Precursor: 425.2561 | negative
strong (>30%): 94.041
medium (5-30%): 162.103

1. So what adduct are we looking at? [M+HCOO]-
2. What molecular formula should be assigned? C23H32N4O
3. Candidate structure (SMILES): CC(C)c1ccc(C(NC(=O)C2CCN(c3cnccn3)CC2)C(C)C)cc1
4. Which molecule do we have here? N-{2-methyl-1-[4-(propan-2-yl)phenyl]propyl}-1-(pyrazin-2-yl)piperidine-4-carboxamide
5. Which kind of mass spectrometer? Bruker timsTOF Pro 2
6. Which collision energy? 60 eV
7. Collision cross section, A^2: 217.7
